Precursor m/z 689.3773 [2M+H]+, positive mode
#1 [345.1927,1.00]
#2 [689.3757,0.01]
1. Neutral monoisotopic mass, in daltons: 344.1848
2. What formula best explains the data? C18H24N4O3
3. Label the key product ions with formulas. 345.1927 C18H25N4O3+
4. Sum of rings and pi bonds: 9
5. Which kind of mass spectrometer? Bruker timsTOF Pro 2
6. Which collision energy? 20 eV
7. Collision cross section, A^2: 269.0
